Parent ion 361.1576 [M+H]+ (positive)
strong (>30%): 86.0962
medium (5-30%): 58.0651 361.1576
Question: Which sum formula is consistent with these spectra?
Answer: C19H24N2O3S
Question: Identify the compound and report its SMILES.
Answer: CCN(CC)CCC(=O)Nc1sc(-c2ccccc2)cc1C(=O)OC
Question: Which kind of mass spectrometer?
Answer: Orbitrap ID-X
Question: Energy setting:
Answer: NCE 20/30/60 merged
